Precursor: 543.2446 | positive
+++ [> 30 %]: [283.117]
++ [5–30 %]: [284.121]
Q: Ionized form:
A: [2M+Na]+
Q: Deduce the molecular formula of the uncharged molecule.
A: C13H16N4O2
Q: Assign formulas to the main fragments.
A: 283.117 C13H16N4NaO2+
Q: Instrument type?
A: Bruker timsTOF Pro 2
Q: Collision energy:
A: 20 eV
Q: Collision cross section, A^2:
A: 233.2
